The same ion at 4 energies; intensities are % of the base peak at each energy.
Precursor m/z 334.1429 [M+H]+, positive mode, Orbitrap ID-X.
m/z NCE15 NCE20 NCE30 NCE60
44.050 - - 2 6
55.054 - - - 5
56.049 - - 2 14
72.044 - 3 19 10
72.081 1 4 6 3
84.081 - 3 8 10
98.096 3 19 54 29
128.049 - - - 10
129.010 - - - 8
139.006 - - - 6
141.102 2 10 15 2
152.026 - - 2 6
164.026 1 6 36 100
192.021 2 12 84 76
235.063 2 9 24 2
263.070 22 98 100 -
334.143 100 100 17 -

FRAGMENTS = 263.070 C12H12ClN4O+; 141.102 C7H13N2O+; 98.096 C6H12N+; 84.081 C5H10N+; 72.044 C3H6NO+; 56.049 C3H6N+
FORMULA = C16H20ClN5O
SMILES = Cc1c(C(=O)NCCN2CCCC2)nnn1-c1cccc(Cl)c1
